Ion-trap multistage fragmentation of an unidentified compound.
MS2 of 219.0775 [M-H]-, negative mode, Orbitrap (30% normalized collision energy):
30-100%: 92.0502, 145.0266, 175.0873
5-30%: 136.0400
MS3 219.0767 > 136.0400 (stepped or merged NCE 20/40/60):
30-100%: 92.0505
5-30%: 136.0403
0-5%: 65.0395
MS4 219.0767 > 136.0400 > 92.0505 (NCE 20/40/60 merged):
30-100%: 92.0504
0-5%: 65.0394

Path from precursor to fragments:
C11H11N2O3- -(C4H5NO)-> C7H6NO2- -(CO2)-> C6H6N-
{"formula": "C11H12N2O3", "smiles": "O=C(Nc1ccc(C(=O)O)cc1)NC1CC1"}
